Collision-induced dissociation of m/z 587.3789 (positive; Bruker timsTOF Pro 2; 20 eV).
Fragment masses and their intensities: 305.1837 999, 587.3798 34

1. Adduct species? [2M+Na]+
2. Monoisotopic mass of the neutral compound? 282.1943
3. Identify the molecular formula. C15H26N2O3
4. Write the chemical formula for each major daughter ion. 305.1837 C15H26N2NaO3+
